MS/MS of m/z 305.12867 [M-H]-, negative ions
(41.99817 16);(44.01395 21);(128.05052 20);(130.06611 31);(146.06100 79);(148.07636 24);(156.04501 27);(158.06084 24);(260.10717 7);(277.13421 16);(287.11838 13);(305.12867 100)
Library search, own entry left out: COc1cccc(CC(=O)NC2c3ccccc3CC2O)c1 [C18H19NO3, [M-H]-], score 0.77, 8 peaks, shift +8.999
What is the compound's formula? C19H18N2O2
Assign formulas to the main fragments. 277.13421 C18H17N2O-, 158.06084 C10H8NO-, 156.04501 C10H6NO-, 148.07636 C9H10NO-, 146.06100 C9H8NO-, 130.06611 C9H8N-, 128.05052 C9H6N-, 44.01395 CH2NO-
Diagnostic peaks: 41.99817 = cyanate
Annotated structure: O=C(Cc1c[nH]c2ccccc12)NC1c2ccccc2CC1O
Name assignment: N-[(1R,2S)-2-hydroxy-2,3-dihydro-1H-inden-1-yl]-2-(1H-indol-3-yl)acetamide
Which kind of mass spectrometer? Orbitrap ID-X, MSn scans merged into one pseudo-MS2
Which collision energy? NCE 20/30/40/60 merged
